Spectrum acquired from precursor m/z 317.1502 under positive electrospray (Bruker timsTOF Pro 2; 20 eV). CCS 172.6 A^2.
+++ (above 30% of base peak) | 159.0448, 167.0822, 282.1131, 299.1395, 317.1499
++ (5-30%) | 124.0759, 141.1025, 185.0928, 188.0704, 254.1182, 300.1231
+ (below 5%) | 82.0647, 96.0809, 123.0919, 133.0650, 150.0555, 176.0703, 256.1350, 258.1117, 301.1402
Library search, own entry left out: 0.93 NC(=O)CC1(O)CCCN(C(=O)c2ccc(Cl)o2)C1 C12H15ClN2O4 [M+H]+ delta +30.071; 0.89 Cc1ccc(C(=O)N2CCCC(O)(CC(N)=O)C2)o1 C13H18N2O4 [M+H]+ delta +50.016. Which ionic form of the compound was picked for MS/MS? [M+H]+. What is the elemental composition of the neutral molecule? C17H20N2O4. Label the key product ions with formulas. 299.1395 C17H19N2O3+; 282.1131 C17H16NO3+; 254.1182 C16H16NO2+; 167.0822 C8H11N2O2+; 159.0448 C10H7O2+. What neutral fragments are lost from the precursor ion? H2O (water) to 299.1395. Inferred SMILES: Cc1c(C(=O)N2CCCC(O)(CC(N)=O)C2)oc2ccccc12.
